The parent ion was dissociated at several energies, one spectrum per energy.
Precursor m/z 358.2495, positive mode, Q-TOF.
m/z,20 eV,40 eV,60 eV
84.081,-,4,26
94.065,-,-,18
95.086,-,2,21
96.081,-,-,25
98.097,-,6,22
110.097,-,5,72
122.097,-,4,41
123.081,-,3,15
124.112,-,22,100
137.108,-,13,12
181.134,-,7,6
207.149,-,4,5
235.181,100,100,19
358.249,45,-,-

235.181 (C14H23N2O+) is most intense at low collision energy but is overtaken by 124.112 (C8H14N+) at high collision energy.
Adduct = [M+H]+
Fragments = 235.181 C14H23N2O+, 137.108 C8H13N2+, 124.112 C8H14N+, 123.081 C8H11O+, 122.097 C8H12N+, 110.097 C7H12N+, 98.097 C6H12N+, 96.081 C6H10N+
Formula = C21H31N3O2
Smiles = COc1cccc(NC2CCN(CCCC3(C#N)CCOCC3)CC2)c1
